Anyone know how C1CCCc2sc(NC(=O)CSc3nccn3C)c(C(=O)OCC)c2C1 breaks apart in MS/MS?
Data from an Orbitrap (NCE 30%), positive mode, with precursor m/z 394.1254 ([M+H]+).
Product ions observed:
minor (up to 5%)	114.0245 [C4H6N2S+] / 394.1246 [C18H24N3O3S2+] / 224.0734 [C11H14NO2S+]
moderate (5 to 30%)	330.0726 [C16H16N3OS2+] / 234.0582 [C12H12NO2S+] / 83.0602 [C4H7N2+] / 206.0635 [C11H12NOS+] / 115.0322 [C4H7N2S+] / 235.0659 [C12H13NO2S+]
major (over 30%)	348.0827 [C16H18N3O2S2+] / 155.0271 [C6H7N2OS+]
